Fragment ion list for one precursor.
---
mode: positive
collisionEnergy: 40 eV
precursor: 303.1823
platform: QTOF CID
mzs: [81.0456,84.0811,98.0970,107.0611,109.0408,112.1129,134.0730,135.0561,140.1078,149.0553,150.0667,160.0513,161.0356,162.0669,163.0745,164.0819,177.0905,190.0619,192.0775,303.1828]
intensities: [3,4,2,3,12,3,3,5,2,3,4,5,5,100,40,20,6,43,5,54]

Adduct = [M+H]+
Neutral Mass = 302.1743
Precursor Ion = C16H23N4O2+
Fragments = 192.0775 C9H10N3O2+; 190.0619 C9H8N3O2+; 164.0819 C8H10N3O+; 162.0669 C8H8N3O+; 161.0356 C8H5N2O2+; 160.0513 C8H6N3O+; 150.0667 C7H8N3O+; 84.0811 C5H10N+
Formula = C16H22N4O2
Rdbe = 8
Groups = amide; methoxy; pyrrolidine; imidazole
Smiles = COc1ccc2nc(C)c(C(=O)N3CCCC3C(C)C)n2n1
